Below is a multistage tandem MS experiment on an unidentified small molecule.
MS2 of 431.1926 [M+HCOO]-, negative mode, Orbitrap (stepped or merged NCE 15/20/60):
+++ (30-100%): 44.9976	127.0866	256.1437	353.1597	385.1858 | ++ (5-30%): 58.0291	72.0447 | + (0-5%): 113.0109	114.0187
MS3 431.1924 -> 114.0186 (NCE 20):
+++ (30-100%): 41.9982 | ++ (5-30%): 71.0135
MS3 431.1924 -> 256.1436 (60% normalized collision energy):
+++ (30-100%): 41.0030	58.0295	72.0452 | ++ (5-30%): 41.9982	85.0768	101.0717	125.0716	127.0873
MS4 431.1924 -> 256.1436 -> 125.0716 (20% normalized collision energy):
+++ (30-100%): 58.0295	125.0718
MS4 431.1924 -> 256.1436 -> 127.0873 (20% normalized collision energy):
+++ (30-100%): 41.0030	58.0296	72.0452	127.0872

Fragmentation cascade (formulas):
C21H27N4O6- -(C6H9NO5)-> C15H18N3O- -(C9H9N)-> C6H9N2O-
C21H27N4O6- -(C6H9NO5)-> C15H18N3O- -(C9H7N)-> C6H11N2O-
Formula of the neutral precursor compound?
C20H26N4O4
Proposed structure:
COC(=O)C(C)NC(=O)N1CCN(C(=O)CCc2c[nH]c3ccccc23)CC1
